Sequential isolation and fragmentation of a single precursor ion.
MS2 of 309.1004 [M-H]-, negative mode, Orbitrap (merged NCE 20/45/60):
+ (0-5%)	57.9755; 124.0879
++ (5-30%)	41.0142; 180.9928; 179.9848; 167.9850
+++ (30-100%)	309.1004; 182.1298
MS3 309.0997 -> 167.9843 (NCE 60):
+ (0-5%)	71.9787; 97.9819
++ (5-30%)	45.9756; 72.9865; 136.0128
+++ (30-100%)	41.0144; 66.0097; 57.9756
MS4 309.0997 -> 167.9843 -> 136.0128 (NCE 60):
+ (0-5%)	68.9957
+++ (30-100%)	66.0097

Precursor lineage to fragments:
C11H16F3N4OS- -(C8H15NO)-> C3HF3N3S- -(S)-> C3HF3N3-
{"formula": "C11H17F3N4OS", "smiles": "CC1(C)CN(CCNc2nc(C(F)(F)F)ns2)CCO1"}
